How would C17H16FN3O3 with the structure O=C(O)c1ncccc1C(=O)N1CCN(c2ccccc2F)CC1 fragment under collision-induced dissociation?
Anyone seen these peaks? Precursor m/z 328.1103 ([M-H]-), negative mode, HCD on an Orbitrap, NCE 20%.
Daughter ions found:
328.1093 26 C17H15FN3O3-
264.1131 9 C16H14N3O-
159.0920 100 C10H11N2-
147.0556 11 C8H7N2O-
133.0772 4
